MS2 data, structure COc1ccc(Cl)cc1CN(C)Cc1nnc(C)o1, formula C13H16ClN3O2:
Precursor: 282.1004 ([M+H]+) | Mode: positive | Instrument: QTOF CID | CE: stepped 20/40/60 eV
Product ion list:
89.039  23 <C7H5+> | 99.000  10 <C5H4Cl+> | 125.016  81 <C7H6Cl+> | 155.026  100 <C8H8ClO+> | 198.068  41 <C10H13ClNO+>
